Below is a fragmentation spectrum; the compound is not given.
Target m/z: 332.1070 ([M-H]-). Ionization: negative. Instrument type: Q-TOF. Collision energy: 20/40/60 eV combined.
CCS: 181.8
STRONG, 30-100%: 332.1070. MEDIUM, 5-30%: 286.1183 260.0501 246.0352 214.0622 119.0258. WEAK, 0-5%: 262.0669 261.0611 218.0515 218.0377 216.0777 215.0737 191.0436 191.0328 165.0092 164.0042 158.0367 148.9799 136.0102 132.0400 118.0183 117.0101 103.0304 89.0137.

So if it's [M-H]-, the molecule itself is 332.1070 + 1.0073 = 333.1143 Da.
Got 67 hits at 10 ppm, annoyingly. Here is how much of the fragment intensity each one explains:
C16H19N3O3S -1.3 ppm, 99%
C10H20N7O2PS +1.8 ppm, 99%
C9H16FN9O2S +3.3 ppm, 97%
C14H18F3N3OS +6.0 ppm, 99%
Parsimony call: C16H19N3O3S (-1.3 ppm, RDBE 9) beats C10H20N7O2PS, which covers the fragments equally but needs more heteroatom kinds.
Fragment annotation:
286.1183 C15H16N3O3-, loss of CH2S
262.0669 C12H12N3O2S-, loss of C4H6O
260.0501 C12H10N3O2S-, loss of C4H8O
246.0352 C11H8N3O2S-, loss of C5H10O
214.0622 C11H8N3O2-, loss of C5H10OS
119.0258 C6H3N2O-, loss of C10H15NO2S
Assign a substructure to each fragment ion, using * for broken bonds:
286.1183 *c1[nH]c(=O)c(C(=O)NC2C3CCOC3C2(C)C)cc1C#N
262.0669 *C(NC(=O)c1cc(C#N)c(SC)[nH]c1=O)C(*)(C)C
260.0501 *C(NC(=O)c1cc(C#N)c(SC)[nH]c1=O)C(*)(C)C
119.0258 *c1[nH]c(=O)c(*)cc1C#N
Note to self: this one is CSc1[nH]c(=O)c(C(=O)NC2C3CCOC3C2(C)C)cc1C#N, C16H19N3O3S.
